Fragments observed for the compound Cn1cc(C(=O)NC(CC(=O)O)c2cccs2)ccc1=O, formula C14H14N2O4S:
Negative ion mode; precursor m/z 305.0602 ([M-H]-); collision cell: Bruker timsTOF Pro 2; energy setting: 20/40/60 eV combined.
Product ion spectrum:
mz 151.051 intensity 999 <C7H7N2O2->;
mz 305.061 intensity 948 <C14H13N2O4S->;
mz 261.071 intensity 149 <C13H13N2O2S->;
mz 153.002 intensity 71 <C7H5O2S->;
mz 227.083 intensity 44;
mz 109.012 intensity 22 <C6H5S->
